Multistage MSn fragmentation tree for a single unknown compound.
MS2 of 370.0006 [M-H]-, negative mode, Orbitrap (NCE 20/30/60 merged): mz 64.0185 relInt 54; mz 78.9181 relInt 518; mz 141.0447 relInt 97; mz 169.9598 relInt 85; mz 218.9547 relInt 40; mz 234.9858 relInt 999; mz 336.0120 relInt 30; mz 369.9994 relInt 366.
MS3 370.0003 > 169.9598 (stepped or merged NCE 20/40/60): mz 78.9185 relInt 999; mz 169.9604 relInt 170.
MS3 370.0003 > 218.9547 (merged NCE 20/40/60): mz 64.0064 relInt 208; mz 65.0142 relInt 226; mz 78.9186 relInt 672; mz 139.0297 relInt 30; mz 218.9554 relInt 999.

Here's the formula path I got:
C17H13BrN3S- -(C8H9NS)-> C9H4BrN2-
From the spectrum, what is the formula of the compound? C17H14BrN3S. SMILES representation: c1(C(=S)Nc2ccccc2)cnn(-c2ccc(Br)cc2)c1C.
